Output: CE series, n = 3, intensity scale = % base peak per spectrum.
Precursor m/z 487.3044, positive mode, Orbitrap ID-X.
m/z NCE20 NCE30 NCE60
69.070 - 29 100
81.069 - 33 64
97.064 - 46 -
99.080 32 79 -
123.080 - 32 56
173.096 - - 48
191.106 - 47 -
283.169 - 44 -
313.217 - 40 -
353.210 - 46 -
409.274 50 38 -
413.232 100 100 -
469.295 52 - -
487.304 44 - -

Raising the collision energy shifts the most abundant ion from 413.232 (C25H33O5+) to 69.070 (C5H9+).
{"adduct": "[M+H-2H2O]+", "fragments": "469.295 C29H41O5+, 413.232 C25H33O5+, 409.274 C27H37O3+, 353.210 C23H29O3+, 313.217 C21H29O2+, 283.169 C19H23O2+, 191.106 C12H15O2+, 173.096 C12H13O+", "formula": "C29H46O8", "smiles": "C1(O)CC2(C)C(CC1OC(C)=O)C(=O)C=C1C2CCC2(C)C(C(C)(O)C(O)CCC(C)(C)O)CCC12O", "name": "3-O-Acetyl-20-hydroxyecdysone", "main_family": "Asteraceae"}
